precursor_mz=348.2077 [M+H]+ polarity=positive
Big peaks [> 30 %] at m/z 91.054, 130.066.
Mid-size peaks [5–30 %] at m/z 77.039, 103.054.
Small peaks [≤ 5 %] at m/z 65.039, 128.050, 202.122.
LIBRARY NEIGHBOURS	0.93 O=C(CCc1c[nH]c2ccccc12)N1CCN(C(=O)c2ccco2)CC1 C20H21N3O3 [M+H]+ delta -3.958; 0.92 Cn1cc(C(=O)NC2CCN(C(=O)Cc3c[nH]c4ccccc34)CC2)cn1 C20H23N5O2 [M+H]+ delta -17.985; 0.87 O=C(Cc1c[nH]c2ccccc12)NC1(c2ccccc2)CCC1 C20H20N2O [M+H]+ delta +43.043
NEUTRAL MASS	347.1998
FORMULA	C22H25N3O
PRECURSOR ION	C22H26N3O+
FRAGMENTS	130.066 C9H8N+; 128.050 C9H6N+; 103.054 C8H7+; 91.054 C7H7+; 77.039 C6H5+
SMILES	O=C(NCc1cc2ccccc2[nH]1)C1CCN(Cc2ccccc2)CC1
INSTRUMENT	Bruker timsTOF Pro 2
COLLISION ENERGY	60 eV
CCS	187.6
